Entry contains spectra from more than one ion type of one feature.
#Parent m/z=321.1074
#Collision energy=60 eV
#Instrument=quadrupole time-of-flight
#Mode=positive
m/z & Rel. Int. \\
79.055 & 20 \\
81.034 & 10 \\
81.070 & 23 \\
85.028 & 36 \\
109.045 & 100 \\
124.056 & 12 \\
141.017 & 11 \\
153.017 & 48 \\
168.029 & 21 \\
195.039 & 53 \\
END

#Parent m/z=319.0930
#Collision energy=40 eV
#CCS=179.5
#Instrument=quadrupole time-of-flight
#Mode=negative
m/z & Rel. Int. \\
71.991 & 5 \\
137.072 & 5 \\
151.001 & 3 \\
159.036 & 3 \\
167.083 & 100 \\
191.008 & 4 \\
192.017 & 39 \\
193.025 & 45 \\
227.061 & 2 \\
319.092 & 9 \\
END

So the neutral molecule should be 320.1001 from 321.1074 as [M+H]+, 320.1003 from 319.0930 as [M-H]-.
{"formula": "C16H17FN2O2S", "fragments": "from the [M+H]+ precursor, 195.039 C9H8FN2S+, 109.045 C7H6F+, 85.028 C4H5O2+, 81.070 C6H9+, 79.055 C6H7+", "smiles": "c1(F)cccc(-c2csc(NC(=O)CCC3CCCO3)n2)c1", "name": "N-[4-(3-fluorophenyl)-1,3-thiazol-2-yl]-3-(oxolan-2-yl)propanamide"}
